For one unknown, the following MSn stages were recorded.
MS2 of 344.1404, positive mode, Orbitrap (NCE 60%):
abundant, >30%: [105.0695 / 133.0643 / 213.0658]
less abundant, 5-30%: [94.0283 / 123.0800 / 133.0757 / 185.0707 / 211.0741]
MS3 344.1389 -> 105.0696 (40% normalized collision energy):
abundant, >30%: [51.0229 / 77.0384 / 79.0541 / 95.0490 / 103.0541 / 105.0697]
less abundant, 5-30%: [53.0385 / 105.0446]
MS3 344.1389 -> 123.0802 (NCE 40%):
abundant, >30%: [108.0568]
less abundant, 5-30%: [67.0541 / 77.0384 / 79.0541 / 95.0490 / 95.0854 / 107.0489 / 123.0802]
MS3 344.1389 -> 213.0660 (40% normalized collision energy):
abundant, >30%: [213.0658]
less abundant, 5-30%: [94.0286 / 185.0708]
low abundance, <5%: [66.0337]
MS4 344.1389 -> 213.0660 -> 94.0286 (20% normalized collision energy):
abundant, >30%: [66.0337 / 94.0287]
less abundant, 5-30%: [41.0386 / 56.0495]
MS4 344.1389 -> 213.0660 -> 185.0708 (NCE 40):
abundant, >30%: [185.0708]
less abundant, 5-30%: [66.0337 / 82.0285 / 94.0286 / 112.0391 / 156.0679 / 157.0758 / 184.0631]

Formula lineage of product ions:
C21H18N3O2+ -(C13H9N3O2)-> C8H9+
ADDUCT: [M+H]+
FORMULA: C21H17N3O2
SMILES: Cc1cc(C)cc(C(=O)Nc2ccc(-c3nc4ncccc4o3)cc2)c1
NAME: 3,5-dimethyl-N-[4-([1,3]oxazolo[4,5-b]pyridin-2-yl)phenyl]benzamide
